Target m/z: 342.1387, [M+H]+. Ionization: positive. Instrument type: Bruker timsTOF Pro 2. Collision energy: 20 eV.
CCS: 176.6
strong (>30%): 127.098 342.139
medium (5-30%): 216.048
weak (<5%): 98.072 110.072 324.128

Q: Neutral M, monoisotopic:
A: 341.1310
Q: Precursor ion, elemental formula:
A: C17H20N5OS+
Q: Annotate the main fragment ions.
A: 216.048 C12H10NOS+, 127.098 C5H11N4+, 98.072 C4H8N3+
Q: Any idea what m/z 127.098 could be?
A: C5H11N4+
Q: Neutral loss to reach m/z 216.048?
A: C5H10N4
Q: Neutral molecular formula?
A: C17H19N5OS
Q: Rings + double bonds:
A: 11
Q: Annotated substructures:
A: amide, benzene ring, thiazole
Q: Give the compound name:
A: 2-(2-benzyl-1,3-thiazol-4-yl)-N-[(4-ethyl-4H-1,2,4-triazol-3-yl)methyl]acetamide
Q: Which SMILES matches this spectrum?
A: CCn1cnnc1CNC(=O)Cc1csc(Cc2ccccc2)n1
